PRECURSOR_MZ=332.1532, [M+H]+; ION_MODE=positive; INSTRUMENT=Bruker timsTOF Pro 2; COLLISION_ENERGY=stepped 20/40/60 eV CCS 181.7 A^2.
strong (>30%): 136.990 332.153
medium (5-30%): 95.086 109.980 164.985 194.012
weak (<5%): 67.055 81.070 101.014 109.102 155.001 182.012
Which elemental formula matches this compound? C18H22ClN3O
Q: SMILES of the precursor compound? N#Cc1cnc(C(=O)N2CCCC3(CCCCC3)CC2)c(Cl)c1
Compound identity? 6-{9-azaspiro[5.6]dodecane-9-carbonyl}-5-chloropyridine-3-carbonitrile
